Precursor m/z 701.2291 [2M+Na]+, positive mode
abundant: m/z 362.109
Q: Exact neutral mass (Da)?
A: 339.1195
Q: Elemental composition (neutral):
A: C16H16F3N3O2
Q: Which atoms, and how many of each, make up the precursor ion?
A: C32H32F6N6NaO4+
Q: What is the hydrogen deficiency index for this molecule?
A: 9
Q: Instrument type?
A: Bruker timsTOF Pro 2
Q: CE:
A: 40 eV
Q: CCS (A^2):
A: 249.9
